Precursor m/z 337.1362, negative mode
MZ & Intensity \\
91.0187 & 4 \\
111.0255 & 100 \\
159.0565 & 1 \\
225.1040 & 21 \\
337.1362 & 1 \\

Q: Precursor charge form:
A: [M-H]-
Q: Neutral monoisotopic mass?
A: 338.1431
Q: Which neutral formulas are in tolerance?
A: C20H19FN2O2 (+1.2 ppm), C10H17F3N8O2 (+2.4 ppm), C16H28Cl2O3 (+5.7 ppm), C18H18F4N2 (+8.5 ppm), C16H15FN8 (+9.2 ppm); 51 CHNOPSFCl formulas within 10 ppm
Q: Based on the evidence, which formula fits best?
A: C20H19FN2O2
Q: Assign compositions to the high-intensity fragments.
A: 111.0255 C6H4FO-, 91.0187 C6H3O-
Q: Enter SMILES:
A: c1cc(OCC2CCCN2C(=O)c2cccc3cc[nH]c23)ccc1F
Q: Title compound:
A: 7-{2-[(4-fluorophenoxy)methyl]pyrrolidine-1-carbonyl}-1H-indole
Q: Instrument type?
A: Bruker timsTOF Pro 2
Q: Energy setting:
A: 20/40/60 eV combined
Q: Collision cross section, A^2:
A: 177.7
